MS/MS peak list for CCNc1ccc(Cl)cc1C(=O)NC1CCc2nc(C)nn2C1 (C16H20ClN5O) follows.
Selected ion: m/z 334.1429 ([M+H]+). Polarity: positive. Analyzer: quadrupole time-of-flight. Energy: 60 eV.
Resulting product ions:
| 97.064 | 7.8 |,
| 101.039 | 3.9 |,
| 110.072 | 6.0 |,
| 117.057 | 4.1 |,
| 118.065 | 4.0 |,
| 119.072 | 4.7 |,
| 128.050 | 17.3 |,
| 129.057 | 10.2 |,
| 136.087 | 5.8 |,
| 140.026 | 8.2 |,
| 164.027 | 100.0 |
